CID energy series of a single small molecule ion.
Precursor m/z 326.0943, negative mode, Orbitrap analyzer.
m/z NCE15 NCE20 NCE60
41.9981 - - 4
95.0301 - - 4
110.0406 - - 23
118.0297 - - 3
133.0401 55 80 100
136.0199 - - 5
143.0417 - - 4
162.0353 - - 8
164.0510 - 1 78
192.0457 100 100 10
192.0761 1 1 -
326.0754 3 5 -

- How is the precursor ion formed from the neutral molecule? [M-H]-
- Fragment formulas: 133.0401 C7H5N2O-, 110.0406 C6H5FN-
- Composition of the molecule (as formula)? C17H14FN3O3
- Compound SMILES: O=C(CCC(=O)Nc1noc2ccccc12)Nc1ccc(F)cc1
